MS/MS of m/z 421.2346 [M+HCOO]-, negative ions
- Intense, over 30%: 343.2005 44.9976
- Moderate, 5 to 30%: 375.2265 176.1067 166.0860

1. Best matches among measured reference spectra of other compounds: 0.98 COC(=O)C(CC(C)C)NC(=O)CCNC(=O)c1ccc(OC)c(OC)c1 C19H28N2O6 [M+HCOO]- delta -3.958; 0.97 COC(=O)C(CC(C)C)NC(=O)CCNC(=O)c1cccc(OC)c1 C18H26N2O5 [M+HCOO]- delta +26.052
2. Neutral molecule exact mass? 376.2362
3. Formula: C21H32N2O4
4. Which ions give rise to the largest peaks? 44.9976 CHO2-
5. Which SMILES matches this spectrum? COC(=O)C(CC(C)C)NC(=O)CCNC(=O)c1ccc(C(C)(C)C)cc1
6. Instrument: Orbitrap ID-X
7. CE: NCE 20
